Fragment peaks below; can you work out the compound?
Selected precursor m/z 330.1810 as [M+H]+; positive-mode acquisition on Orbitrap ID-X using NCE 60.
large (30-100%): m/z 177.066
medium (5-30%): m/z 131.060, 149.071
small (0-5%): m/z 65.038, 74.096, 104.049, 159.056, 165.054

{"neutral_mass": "329.1739", "precursor_ion": "C18H24N3O3+", "fragments": "131.060 C8H7N2+", "formula": "C18H23N3O3", "rdbe": "9", "groups": "carboxylic acid; amide; pyridine; piperidine; imidazole", "name": "2-methyl-2-(1-{5-methylimidazo[1,2-a]pyridine-2-carbonyl}piperidin-3-yl)propanoic acid", "smiles": "Cc1cccc2nc(C(=O)N3CCCC(C(C)(C)C(=O)O)C3)cn12"}
